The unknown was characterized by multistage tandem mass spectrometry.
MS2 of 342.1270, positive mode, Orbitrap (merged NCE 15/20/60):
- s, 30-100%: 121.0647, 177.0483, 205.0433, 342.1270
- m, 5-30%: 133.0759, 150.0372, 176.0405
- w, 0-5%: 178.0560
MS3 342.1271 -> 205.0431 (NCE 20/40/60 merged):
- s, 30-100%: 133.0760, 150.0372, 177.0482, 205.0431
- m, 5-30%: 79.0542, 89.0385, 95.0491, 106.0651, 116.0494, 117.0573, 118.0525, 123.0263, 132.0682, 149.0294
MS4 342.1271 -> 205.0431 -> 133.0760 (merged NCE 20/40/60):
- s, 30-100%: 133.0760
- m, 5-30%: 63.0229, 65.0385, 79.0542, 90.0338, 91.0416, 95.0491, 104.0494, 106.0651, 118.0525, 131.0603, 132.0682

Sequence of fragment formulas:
C18H20N3O2S+ -(C8H11NO)-> C10H9N2OS+
State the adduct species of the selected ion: [M+H]+. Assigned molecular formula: C18H19N3O2S. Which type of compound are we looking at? Organoheterocyclic compounds > Thienopyridines. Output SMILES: COc1ccc(CNC(=O)c2sc3nc(C)cc(C)c3c2N)cc1.
